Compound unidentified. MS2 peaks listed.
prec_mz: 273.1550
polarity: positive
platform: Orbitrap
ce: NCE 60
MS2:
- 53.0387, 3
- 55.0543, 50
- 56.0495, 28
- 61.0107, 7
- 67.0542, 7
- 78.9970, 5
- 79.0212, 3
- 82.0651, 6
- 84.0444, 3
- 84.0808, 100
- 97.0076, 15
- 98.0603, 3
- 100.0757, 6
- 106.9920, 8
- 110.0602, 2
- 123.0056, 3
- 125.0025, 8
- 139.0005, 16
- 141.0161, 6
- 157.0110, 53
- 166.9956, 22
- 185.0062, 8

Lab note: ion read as [M+H]+, so M = 273.1550 - 1.0073 = 272.1477 Da.
Candidates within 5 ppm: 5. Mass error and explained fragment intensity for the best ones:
C9H22F2N4OS -1.9 ppm, 52%
C12H21FN4S +2.3 ppm, 61%
C11H20N4O4 -2.7 ppm, 71%
C11H23ClF2N2O +3.8 ppm, 0%
C10H23F2N2O2P +4.4 ppm, 50%
Peak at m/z 84.0444: consistent with C4H6NO+ from C11H20N4O4, impossible for C12H21FN4S.
Record: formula C11H20N4O4; mass accuracy -2.7 ppm; RDBE 4; chosen by fragment support.
Identify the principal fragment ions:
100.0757 C5H10NO+, loss of C6H11N3O3
84.0808 C5H10N+, loss of C6H11N3O4
84.0444 C4H6NO+, loss of C7H15N3O3
82.0651 C5H8N+, loss of C6H13N3O4
67.0542 C5H7+, loss of C6H14N4O4
56.0495 C3H6N+, loss of C8H15N3O4
55.0543 C4H7+, loss of C7H14N4O4
53.0387 C4H5+, loss of C7H16N4O4
Portions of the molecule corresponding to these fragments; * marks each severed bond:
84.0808 *CCCCC(*)N
82.0651 *CCCCC(*)N
55.0543 *CCCC*
53.0387 *CCCC*
Pretty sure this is CC1(CCOC(=O)NCCCCC(N)C(=O)O)N=N1 - formula checks out as C11H20N4O4.
Note: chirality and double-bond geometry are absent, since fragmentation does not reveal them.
